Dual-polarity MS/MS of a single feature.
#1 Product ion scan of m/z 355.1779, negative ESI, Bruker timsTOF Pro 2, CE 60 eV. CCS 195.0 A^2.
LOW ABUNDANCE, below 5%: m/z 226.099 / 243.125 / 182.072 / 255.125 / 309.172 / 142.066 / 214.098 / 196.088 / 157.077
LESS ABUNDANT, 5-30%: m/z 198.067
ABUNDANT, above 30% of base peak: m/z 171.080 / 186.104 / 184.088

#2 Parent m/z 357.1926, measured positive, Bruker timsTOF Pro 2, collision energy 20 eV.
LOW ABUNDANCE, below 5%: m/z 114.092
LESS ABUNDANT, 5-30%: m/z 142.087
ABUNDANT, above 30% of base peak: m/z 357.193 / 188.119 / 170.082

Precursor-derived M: 356.1852 from 355.1779 as [M-H]-, 356.1853 from 357.1926 as [M+H]+.
{"formula": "C19H24N4O3", "fragments": "from the [M-H]- precursor, 243.125 C13H15N4O-; 226.099 C13H12N3O-; 198.067 C11H8N3O-; 186.104 C11H12N3-; 184.088 C11H10N3-", "smiles": "Cc1ccccc1-c1cc(NC(=O)CN2CCCCC(O)C2=O)n(C)n1"}
